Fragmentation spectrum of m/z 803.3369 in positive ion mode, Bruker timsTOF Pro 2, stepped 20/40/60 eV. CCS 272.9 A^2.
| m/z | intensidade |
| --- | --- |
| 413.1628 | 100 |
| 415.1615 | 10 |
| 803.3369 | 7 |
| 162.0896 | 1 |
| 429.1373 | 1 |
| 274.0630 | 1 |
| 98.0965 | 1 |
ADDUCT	[2M+Na]+
NEUTRAL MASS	390.1726
FORMULA	C19H26N4O3S
SMILES	CC(=O)NC1(c2noc(-c3sc(C4CCCOC4)nc3C)n2)CCCCC1
